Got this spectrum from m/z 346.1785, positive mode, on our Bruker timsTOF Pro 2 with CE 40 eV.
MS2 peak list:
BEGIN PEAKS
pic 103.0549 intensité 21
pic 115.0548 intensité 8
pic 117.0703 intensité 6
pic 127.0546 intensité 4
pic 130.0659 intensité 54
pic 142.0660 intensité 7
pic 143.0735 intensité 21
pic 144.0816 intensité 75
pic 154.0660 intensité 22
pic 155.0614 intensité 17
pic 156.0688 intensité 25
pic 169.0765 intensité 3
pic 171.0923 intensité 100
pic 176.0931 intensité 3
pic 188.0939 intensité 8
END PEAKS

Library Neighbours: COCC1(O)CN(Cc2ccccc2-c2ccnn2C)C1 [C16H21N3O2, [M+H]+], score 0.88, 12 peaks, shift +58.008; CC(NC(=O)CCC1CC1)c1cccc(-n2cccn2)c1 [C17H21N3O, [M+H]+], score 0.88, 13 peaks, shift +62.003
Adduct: [M+H]+
Neutral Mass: 345.1702
Formula: C19H19N7
Fragments: 188.0939 C9H10N5+; 171.0923 C11H11N2+; 156.0688 C10H8N2+; 155.0614 C10H7N2+; 154.0660 C11H8N+
Groups: benzene ring, imidazole, pyrazole, pyrimidine
Smiles: C(Nc1ncnc2c1ncn2C1CC1)c1ccccc1-c1cnn(C)c1
Name: 9-cyclopropyl-N-{[2-(1-methyl-1H-pyrazol-4-yl)phenyl]methyl}-9H-purin-6-amine
